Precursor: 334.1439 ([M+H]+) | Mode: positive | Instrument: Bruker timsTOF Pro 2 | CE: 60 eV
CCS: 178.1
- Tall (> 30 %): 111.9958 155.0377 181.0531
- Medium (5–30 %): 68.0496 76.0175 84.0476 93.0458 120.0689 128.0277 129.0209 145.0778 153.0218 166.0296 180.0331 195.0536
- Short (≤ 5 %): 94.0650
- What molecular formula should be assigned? C16H20ClN5O
- Please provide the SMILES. Cc1cc(O)nc(C(C)N2CCN(c3ncccc3Cl)CC2)n1
